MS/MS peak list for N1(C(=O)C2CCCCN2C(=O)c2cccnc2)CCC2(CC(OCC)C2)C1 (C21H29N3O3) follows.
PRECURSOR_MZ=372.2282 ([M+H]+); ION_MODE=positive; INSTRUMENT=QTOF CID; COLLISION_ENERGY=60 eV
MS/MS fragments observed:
mz,intensity
106.0294,100
78.0345,44
108.0451,5
84.0814,2
189.1024,2
CCS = 200.1
